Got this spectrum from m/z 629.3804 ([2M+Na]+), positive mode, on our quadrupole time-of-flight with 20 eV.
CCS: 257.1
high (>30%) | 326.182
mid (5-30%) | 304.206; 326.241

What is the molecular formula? C17H25N3O2.
